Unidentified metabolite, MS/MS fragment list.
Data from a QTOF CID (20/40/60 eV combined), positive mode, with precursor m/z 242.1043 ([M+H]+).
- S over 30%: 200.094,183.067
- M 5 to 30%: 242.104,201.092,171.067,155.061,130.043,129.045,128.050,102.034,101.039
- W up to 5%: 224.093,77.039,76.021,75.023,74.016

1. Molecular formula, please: C12H11N5O
2. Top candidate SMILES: CC(=O)NCc1nc2c3ccccc3ncn2n1
3. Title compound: N-({[1,2,4]triazolo[1,5-c]quinazolin-2-yl}methyl)acetamide
